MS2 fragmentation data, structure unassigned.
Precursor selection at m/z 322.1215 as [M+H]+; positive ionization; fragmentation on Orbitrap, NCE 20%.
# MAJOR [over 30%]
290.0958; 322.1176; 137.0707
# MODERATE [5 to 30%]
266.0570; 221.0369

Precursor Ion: C15H20N3O3S+
Formula: C15H19N3O3S
Rdbe: 8
Groups: ester, amide, methoxy, thiophene, pyrazole
Smiles: CCn1cc(C(=O)Nc2sc(C)c(C)c2C(=O)OC)c(C)n1
